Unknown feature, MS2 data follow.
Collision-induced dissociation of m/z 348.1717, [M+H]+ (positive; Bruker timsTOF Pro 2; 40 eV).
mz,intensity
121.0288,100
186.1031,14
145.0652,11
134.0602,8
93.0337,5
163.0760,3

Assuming [M+H]+, subtracting the adduct gives 348.1717 - 1.0073 = 347.1644 Da for the neutral.
Accurate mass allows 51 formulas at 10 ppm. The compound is C21H21N3O2 (+3.0 ppm, 13 rings plus double bonds).
Annotated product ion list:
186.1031 C11H12N3+, loss of C10H10O2
145.0652 C10H9O+, loss of C11H13N3O
134.0602 C8H8NO+, loss of C13H14N2O
121.0288 C7H5O2+, loss of C14H17N3
93.0337 C6H5O+, loss of C15H17N3O
Substructures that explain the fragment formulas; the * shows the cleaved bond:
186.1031 *N(C)c1ccc(-c2ccccc2)nn1
134.0602 *c1ccccc1C(=O)N(*)C
121.0288 *Oc1ccccc1C(*)=O
93.0337 *Oc1ccccc1*
Correct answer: CC(C)Oc1ccccc1C(=O)N(C)c1ccc(-c2ccccc2)nn1 with formula C21H21N3O2
